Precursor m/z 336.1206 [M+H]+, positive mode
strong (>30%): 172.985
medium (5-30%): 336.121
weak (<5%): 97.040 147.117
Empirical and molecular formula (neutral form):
C16H21N3OS2
What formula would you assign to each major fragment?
172.985 C5H5N2OS2+
What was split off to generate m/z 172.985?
C11H17N
SMILES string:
Cc1nnc(SCC(=O)NCCc2ccc(C(C)C)cc2)s1
Instrument:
Bruker timsTOF Pro 2
Which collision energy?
20 eV
Collision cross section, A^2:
180.3
